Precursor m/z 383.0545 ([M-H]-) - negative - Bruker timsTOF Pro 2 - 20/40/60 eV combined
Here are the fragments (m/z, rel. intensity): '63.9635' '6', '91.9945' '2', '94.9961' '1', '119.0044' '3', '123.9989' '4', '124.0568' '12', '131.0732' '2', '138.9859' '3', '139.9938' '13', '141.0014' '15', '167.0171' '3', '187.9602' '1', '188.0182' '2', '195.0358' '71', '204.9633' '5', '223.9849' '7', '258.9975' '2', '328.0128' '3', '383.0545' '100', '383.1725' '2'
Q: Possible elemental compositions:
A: C16H17FN2O4S2 (+1.0 ppm), C27H12OS (+2.3 ppm), C20H17O4PS (+8.5 ppm); 205 CHNOPSFCl formulas within 10 ppm
Q: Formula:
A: C16H17FN2O4S2
Q: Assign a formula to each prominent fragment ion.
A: 141.0014 C6H5O2S-; 139.9938 C6H4O2S-; 124.0568 C7H7FN-
Q: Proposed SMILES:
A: CN(c1ccccc1F)S(=O)(=O)c1cccc(S(=O)(=O)NC2CC2)c1
